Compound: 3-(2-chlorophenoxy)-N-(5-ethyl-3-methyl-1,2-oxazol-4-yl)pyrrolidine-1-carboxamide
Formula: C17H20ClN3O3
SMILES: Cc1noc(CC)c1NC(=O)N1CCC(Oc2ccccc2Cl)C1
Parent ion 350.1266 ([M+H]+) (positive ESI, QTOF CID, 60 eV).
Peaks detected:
Intense, over 30%:
99.000 125.016
Moderate, 5 to 30%:
111.000 126.995 131.049 145.065 146.073 153.010
